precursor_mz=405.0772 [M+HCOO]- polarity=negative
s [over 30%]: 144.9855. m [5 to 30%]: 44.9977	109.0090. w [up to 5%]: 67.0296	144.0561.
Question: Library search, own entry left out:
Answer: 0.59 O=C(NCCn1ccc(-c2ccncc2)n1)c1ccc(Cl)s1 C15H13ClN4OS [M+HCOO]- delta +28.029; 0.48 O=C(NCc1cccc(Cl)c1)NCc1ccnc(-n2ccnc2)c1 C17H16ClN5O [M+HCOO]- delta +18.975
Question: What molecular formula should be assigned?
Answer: C17H14ClFN4O2
Question: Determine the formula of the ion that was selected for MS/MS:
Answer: C18H15ClFN4O4-
Question: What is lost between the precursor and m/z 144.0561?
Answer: C10H9ClFNO4
Question: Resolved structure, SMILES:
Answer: O=C(COc1ccc(F)cc1Cl)NCc1ccc(-n2ccnc2)nc1
Question: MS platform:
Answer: Orbitrap ID-X
Question: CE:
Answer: NCE 60%
